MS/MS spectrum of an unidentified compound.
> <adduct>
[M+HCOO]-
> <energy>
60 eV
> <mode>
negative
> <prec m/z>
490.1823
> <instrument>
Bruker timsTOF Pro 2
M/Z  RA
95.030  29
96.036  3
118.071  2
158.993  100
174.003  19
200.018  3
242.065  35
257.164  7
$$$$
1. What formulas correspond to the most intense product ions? 257.164 C16H21N2O-; 242.065 C11H13FNO2S-; 174.003 C6H5FNO2S-; 158.993 C6H4FO2S-; 95.030 C6H4F-
2. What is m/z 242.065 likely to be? C11H13FNO2S-
3. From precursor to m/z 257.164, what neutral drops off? C8H8FNO4S
4. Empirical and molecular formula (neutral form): C23H28FN3O3S
5. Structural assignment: O=C(NC1CCN(Cc2ccccc2)C1)C1CCCN(S(=O)(=O)c2ccc(F)cc2)C1
6. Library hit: N-(1-benzylpyrrolidin-3-yl)-1-(4-fluorobenzenesulfonyl)piperidine-3-carboxamide
